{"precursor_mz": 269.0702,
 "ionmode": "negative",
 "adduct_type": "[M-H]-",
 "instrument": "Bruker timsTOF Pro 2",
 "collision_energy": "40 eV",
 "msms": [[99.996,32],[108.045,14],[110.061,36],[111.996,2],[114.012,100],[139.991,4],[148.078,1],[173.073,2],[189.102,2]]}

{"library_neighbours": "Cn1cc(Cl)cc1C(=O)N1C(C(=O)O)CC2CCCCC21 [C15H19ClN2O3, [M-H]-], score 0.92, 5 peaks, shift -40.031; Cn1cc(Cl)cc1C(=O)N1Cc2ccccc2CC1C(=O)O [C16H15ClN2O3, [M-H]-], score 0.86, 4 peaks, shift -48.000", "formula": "C12H15ClN2O3", "groups": "carboxylic acid; amide; piperidine; aryl chloride", "smiles": "c1c(Cl)cn(C)c1C(=O)N1CCCCC1C(=O)O", "name": "(2R)-1-(4-chloro-1-methyl-1H-pyrrole-2-carbonyl)piperidine-2-carboxylic acid"}
